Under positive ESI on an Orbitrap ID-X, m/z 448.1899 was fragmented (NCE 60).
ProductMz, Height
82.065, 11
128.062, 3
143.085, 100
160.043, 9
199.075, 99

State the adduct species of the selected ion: [M+H]+
Q: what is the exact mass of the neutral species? 447.1828
Candidate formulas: C22H29N3O5S (-0.4 ppm), C18H33F3NO4PS (+1.4 ppm), C19H36ClF2NO2S2 (-4.0 ppm), C26H21N7O (+4.2 ppm); 85 CHNOPSFCl formulas within 5 ppm
Which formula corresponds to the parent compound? C22H29N3O5S
Formula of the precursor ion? C22H30N3O5S+
Give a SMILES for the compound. o1c(C(=O)N(CC(=O)NC)CC2CCN(S(C)(=O)=O)C2)ccc1-c1ccc(CC)cc1
